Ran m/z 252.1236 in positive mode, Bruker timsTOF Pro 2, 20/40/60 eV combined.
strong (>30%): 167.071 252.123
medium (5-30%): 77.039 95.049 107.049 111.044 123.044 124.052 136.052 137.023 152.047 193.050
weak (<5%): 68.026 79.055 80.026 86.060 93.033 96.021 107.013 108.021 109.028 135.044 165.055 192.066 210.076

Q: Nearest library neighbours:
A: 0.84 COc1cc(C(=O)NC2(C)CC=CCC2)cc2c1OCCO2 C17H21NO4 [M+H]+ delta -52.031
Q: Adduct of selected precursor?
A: [M+H]+
Q: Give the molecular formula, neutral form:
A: C13H17NO4
Q: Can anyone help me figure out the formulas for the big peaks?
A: 193.050 C10H9O4+, 167.071 C9H11O3+, 137.023 C7H5O3+, 136.052 C8H8O2+, 123.044 C7H7O2+, 107.049 C7H7O+, 95.049 C6H7O+, 77.039 C6H5+
Q: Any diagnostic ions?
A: 77.039 = phenyl
Q: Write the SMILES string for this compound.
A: COc1cc(C(=O)NC(C)C)cc2c1OCCO2
